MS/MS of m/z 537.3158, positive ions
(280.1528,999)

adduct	[2M+Na]+
neutral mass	257.1627
formula	C13H23NO4
fragments	280.1528 C13H23NNaO4+
rdbe	3
instrument	Bruker timsTOF Pro 2
collision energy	60 eV
ccs	218.7
